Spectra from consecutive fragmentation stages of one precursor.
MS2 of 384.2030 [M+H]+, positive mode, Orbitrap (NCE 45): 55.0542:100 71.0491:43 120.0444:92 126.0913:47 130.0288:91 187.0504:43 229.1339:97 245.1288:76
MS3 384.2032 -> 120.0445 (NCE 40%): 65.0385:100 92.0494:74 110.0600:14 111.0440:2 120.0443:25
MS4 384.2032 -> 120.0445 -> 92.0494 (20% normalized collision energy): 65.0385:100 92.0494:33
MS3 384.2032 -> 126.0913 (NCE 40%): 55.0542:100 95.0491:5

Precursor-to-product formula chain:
C20H26N5O3+ -(C13H20N4O2)-> C7H6NO+ -(CO)-> C6H6N+
C20H26N5O3+ -(C13H14N4O2)-> C7H12NO+
FORMULA: C20H25N5O3
SMILES: O=C(Nc1ccc(C(=O)N2CCCCCC2)cc1)c1cn(C2CCOC2)nn1
